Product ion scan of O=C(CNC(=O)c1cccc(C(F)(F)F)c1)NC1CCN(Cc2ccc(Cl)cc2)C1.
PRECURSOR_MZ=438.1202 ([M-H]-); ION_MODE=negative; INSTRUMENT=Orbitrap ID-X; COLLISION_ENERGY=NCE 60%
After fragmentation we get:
mz,intensity,formula
162.0352,7,
145.0265,13,C7H4F3-
112.9850,22,
68.9952,100,CF3-
